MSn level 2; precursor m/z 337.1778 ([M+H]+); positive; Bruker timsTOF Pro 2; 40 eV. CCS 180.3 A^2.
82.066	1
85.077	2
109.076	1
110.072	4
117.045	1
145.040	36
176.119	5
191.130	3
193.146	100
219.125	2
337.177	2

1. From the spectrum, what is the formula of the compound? C18H20N6O
2. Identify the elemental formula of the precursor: C18H21N6O+
3. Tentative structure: O=C(c1n[nH]c2ccccc12)N1CCC(c2nnc3n2CCC3)CC1
